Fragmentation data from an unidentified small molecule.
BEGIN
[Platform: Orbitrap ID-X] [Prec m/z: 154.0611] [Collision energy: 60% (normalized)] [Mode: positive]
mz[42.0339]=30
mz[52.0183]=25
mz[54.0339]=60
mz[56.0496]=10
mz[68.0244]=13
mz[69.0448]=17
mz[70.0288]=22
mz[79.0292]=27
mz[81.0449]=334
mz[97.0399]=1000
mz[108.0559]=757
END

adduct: [M+H]+
formula: C6H7N3O2
smiles: O=C(O)CNc1ncccn1
